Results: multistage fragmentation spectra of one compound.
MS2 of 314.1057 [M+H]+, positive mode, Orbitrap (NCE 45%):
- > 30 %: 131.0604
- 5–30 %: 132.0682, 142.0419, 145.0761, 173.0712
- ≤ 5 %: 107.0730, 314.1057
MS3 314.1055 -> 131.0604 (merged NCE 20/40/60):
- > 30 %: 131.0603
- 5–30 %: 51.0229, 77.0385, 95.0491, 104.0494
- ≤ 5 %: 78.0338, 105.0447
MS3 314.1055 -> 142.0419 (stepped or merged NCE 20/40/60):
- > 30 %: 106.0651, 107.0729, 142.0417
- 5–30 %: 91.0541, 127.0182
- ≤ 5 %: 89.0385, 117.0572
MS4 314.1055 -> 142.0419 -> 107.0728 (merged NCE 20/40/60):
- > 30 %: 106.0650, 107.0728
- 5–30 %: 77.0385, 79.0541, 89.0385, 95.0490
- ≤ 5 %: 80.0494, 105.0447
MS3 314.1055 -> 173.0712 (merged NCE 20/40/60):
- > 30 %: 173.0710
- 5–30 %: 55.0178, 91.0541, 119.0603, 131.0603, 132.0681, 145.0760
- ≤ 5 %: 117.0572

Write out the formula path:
C17H17ClN3O+ -(C9H10ClNO)-> C8H7N2+
C17H17ClN3O+ -(C10H8N2O)-> C7H9ClN+ -(Cl)-> C7H9N+
C17H17ClN3O+ -(C7H8ClN)-> C10H9N2O+
Formula: C17H16ClN3O
Smiles: Cc1ccc(NC(=O)CCc2ccc3nc[nH]c3c2)cc1Cl
Name: 3-(1H-1,3-BENZODIAZOL-5-YL)-N-(3-CHLORO-4-METHYLPHENYL)PROPANAMIDE
